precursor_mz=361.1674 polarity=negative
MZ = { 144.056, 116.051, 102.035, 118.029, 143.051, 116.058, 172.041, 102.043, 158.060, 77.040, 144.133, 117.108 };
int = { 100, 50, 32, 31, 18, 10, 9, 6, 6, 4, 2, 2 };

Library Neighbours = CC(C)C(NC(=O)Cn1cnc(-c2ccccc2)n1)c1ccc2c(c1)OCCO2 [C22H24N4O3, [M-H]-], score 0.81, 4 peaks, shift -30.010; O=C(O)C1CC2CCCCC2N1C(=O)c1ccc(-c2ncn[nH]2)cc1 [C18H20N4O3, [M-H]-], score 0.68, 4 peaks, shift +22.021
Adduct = [M-H]-
Formula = C21H22N4O2
Precursor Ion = C21H21N4O2-
Rdbe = 13
Smiles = COc1ccc(C(NC(=O)Cn2cnc(-c3ccccc3)n2)C2CC2)cc1
Instrument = Bruker timsTOF Pro 2
Collision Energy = 60 eV
Ccs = 208.0
